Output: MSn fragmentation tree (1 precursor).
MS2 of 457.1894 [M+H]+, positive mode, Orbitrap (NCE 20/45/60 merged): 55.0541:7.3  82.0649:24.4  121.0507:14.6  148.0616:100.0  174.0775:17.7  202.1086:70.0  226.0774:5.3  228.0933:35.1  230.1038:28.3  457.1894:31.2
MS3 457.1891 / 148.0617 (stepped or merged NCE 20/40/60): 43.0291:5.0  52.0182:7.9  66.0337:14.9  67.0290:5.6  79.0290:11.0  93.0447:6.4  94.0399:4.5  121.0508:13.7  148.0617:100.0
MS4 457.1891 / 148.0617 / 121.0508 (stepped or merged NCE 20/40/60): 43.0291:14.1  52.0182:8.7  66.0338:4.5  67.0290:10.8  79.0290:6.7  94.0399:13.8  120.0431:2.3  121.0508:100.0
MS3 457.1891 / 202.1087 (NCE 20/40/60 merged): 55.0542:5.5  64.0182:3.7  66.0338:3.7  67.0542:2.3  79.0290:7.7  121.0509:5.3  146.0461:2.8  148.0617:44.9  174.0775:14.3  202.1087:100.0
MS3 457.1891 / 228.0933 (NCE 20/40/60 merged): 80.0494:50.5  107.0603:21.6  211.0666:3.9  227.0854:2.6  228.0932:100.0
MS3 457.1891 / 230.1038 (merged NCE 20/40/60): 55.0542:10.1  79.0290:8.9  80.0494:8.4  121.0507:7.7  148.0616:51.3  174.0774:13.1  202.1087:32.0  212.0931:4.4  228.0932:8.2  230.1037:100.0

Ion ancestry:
C24H22FN8O+, minus C18H16FN3O gives C6H6N5+, minus CHN gives C5H5N4+
C24H22FN8O+, minus C14H10FN3O gives C10H12N5+
C24H22FN8O+, minus C11H11N5O gives C13H11FN3+
C24H22FN8O+, minus C13H10FN3 gives C11H12N5O+
1. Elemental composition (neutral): C24H21FN8O
2. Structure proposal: O=C(Nc1ccc2nc(-c3cccc(F)c3)[nH]c2c1)C1CCN(c2ccc3nncn3n2)CC1
